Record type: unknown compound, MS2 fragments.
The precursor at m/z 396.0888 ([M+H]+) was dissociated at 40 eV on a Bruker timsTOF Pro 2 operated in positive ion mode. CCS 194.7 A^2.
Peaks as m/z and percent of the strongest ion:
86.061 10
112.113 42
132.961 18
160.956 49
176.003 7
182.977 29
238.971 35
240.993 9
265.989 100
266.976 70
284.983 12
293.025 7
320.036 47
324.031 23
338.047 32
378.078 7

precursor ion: C18H20Cl2N3O3+
fragments: 320.036 C15H12Cl2N3O+; 265.989 C11H6Cl2N3O+; 160.956 C6H3Cl2O+
formula: C18H19Cl2N3O3
rdbe: 10
groups: amide; benzene ring; morpholine; aryl chloride
smiles: CC1COC(C)(C)CN1C(=O)c1ccc(Oc2cccc(Cl)c2Cl)nn1
